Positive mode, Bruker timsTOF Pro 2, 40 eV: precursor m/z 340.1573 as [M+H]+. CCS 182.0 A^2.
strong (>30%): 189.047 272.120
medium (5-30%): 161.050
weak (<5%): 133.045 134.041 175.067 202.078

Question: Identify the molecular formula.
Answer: C18H18FN5O
Question: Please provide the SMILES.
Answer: O=C(c1ccc(-n2cccn2)c(F)c1)N1CCCC1Cn1cccn1
